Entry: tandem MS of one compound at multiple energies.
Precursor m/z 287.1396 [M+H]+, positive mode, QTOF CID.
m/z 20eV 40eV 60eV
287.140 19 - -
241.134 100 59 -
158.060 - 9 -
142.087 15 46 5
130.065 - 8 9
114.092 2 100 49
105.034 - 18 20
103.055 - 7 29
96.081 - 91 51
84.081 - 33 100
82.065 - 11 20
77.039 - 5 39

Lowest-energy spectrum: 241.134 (C15H17N2O+) on top. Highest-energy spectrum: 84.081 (C5H10N+) on top.
Fragmentation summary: 241.134 C15H17N2O+; 142.087 C7H12NO2+; 114.092 C6H12NO+; 105.034 C7H5O+; 96.081 C6H10N+; 84.081 C5H10N+; 82.065 C5H8N+; 77.039 C6H5+
Elemental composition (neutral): C16H18N2O3
Structure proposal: CC1(C(=O)O)CCCN1Cc1cc(-c2ccccc2)on1
